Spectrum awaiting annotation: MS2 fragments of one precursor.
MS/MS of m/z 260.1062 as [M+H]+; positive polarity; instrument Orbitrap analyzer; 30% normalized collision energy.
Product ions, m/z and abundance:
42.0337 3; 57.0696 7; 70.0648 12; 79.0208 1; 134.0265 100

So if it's [M+H]+, the molecule itself is 260.1062 - 1.0073 = 259.0989 Da.
For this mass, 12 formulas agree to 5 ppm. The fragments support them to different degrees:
C10H17N3O3S -0.5 ppm, 100%
C13H13F4N +2.0 ppm, 18%
C11H10FN7 +2.9 ppm, 18%
C18H13NO -3.1 ppm, 18%
C7H18FN3O4S -4.9 ppm, 100%
Candidate C10H17N3O3S preferred (-0.5 ppm, RDBE 4); candidates such as C7H18FN3O4S achieve the same coverage only with more heteroatom kinds.
Major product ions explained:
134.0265 C4H8NO2S+, loss of C6H10N2O
70.0648 C4H8N+, loss of C6H10N2O3S
57.0696 C4H9+, loss of C6H9N3O3S; butyl cation
Solution: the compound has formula C10H17N3O3S and SMILES CC(C)(C)c1nc(CN2CCCS2(=O)=O)no1.
